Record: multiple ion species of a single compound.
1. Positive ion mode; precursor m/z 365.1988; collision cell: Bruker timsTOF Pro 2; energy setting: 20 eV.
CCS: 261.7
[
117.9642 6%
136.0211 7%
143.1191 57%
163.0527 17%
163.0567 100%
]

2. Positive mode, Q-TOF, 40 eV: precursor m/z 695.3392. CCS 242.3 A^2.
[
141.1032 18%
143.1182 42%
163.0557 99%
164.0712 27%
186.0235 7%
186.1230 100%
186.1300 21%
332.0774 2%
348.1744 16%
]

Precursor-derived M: 347.1650 from 365.1988 as [M+NH4]+, 347.1660 from 695.3392 as [2M+H]+.
{"formula": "C18H22FN3O3", "fragments": "from the [2M+H]+ precursor, 186.1230 C8H16N3O2+; 163.0557 C10H8FO+; 143.1182 C7H15N2O+; 141.1032 C7H13N2O+", "smiles": "CCN1CCCN(C(=O)NC(C)c2cc3cccc(F)c3o2)CC1=O"}
